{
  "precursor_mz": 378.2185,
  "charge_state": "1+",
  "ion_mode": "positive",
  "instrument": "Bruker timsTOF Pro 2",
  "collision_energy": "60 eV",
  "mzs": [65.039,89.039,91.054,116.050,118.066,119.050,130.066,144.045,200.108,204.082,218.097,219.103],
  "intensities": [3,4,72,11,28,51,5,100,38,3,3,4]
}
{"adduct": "[M+H]+", "neutral_mass": "377.2103", "candidate_formulas": "C16H27N9S (+0.6 ppm), C23H27N3O2 (+2.4 ppm), C15H32ClN7S (-4.3 ppm), C17H32ClN3O4 (+8.2 ppm), C19H23N9 (+9.5 ppm); 43 CHNOPSFCl formulas within 10 ppm", "formula": "C23H27N3O2", "fragments": "200.108 C13H14NO+; 144.045 C9H6NO+; 119.050 C8H7O+; 118.066 C8H8N+; 91.054 C7H7+", "smiles": "CCNC(=O)c1cccc(CNC(=O)c2cn(CC(C)C)c3ccccc23)c1", "name": "N-{[3-(ethylcarbamoyl)phenyl]methyl}-1-(2-methylpropyl)-1H-indole-3-carboxamide"}
